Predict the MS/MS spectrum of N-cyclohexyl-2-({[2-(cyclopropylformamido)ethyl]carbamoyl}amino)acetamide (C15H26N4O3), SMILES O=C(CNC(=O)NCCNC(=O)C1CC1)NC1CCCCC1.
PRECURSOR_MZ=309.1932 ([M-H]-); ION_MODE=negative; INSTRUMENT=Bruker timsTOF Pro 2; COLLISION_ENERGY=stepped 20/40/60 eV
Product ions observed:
Peak m/z:
127.0875 153.0657 153.0693 155.1189 181.0929 181.0969 181.1017 210.0853 309.1939
Height:
0.06 0.19 0.05 1.00 0.06 0.14 0.07 0.04 0.12
Collision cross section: 177.6
